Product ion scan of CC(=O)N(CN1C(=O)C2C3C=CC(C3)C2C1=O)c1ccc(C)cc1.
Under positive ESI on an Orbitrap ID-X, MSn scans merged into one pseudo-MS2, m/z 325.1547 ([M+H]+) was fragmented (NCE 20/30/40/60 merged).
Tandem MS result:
peakList = {52.0181: (44, "C3H2N+"), 65.0385: (446, "C5H5+"), 67.0541: (168, "C5H7+"), 77.0385: (33, "C6H5+"), 79.0540: (24, "C6H7+"), 80.0130: (227, "C4H2NO+"), 91.0541: (535, "C7H7+"), 92.0619: (93, "C7H8+"), 93.0698: (59, "C7H9+"), 95.0490: (23, "C6H7O+"), 98.0235: (198, "C4H4NO2+"), 109.0647: (23, "C7H9O+"), 110.0235: (76, "C5H4NO2+"), 120.0806: (999, "C8H10N+"), 162.0913: (107, "C10H12NO+"), 164.0705: (146, "C9H10NO2+"), 206.0812: 52, 217.0973: (45, "C12H13N2O2+"), 259.1078: (148, "C14H15N2O3+"), 325.1542: (70, "C19H21N2O3+")}
